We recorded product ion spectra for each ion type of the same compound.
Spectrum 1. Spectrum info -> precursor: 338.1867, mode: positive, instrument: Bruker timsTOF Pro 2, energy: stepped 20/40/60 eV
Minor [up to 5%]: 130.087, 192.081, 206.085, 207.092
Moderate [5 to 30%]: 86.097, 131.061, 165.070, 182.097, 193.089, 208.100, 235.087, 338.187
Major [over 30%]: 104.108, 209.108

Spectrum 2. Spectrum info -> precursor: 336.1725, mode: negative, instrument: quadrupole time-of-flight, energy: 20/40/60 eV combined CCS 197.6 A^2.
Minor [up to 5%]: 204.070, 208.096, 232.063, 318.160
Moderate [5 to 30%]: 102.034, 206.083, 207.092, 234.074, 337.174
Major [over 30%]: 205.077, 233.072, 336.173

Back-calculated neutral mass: 337.1794 from 338.1867 as [M+H]+, 337.1798 from 336.1725 as [M-H]-.
formula	C20H23N3O2
fragments	from the [M+H]+ precursor, 209.108 C14H13N2+; 208.100 C14H12N2+; 193.089 C14H11N+; 104.108 C5H14NO+; 86.097 C5H12N+
smiles	N(C(=O)N(CC)C(C)CO)c1c(-c2ccccc2)[nH]c2ccccc12
